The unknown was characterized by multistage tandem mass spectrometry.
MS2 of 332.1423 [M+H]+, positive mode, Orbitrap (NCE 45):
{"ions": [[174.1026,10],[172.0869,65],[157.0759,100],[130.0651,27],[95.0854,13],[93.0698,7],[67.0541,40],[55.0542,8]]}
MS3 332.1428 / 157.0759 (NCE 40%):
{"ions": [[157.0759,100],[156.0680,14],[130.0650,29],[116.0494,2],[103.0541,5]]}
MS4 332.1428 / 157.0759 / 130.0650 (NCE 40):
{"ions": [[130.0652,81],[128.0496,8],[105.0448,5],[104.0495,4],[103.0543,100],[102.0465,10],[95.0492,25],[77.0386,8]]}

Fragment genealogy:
C17H22N3O2S+, minus C7H13NO2S gives C10H9N2+, minus CHN gives C9H8N+
What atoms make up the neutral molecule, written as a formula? C17H21N3O2S. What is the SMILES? O=S(=O)(CC1CC2(CC2)C1)NCc1ccccc1-n1ccnc1.
